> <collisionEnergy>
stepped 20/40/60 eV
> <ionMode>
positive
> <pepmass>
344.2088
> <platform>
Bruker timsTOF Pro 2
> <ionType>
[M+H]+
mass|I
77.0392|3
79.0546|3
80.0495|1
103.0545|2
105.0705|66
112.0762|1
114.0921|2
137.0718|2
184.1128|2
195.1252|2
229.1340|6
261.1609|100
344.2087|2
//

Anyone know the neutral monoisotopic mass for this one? 343.2008. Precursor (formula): C18H26N5O2+. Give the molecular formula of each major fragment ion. 261.1609 C15H21N2O2+, 229.1340 C14H17N2O+, 105.0705 C8H9+. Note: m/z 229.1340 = C14H17N2O+. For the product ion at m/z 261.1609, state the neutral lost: C3H5N3. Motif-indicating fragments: 77.0392 = phenyl. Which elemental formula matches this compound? C18H25N5O2. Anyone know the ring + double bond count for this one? 9. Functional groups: amide, methoxy, tertiary amine, benzene ring, pyrrolidine. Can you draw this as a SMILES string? COC1CC(c2nncn2C)N(CC(=O)NCc2cccc(C)c2)C1. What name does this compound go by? 2-[(2S,4R)-4-methoxy-2-(4-methyl-4H-1,2,4-triazol-3-yl)pyrrolidin-1-yl]-N-[(3-methylphenyl)methyl]acetamide.
